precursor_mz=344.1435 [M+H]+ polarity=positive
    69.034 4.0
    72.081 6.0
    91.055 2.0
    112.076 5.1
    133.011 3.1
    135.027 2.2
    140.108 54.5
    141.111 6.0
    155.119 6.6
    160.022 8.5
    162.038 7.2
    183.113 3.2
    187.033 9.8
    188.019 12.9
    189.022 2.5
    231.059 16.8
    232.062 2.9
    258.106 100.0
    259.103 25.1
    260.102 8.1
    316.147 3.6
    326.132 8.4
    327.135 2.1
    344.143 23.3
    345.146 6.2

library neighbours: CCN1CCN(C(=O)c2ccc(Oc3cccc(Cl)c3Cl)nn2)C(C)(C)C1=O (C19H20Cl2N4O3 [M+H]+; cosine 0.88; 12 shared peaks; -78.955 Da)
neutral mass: 343.1354
formula: C18H21N3O2S
neutral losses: H2O (water) to 326.132
smiles: CCN1CCN(C(=O)c2nc(-c3ccccc3)cs2)C(C)(C)C1=O
instrument: Bruker timsTOF Pro 2
collision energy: stepped 20/40/60 eV
ccs: 183.4
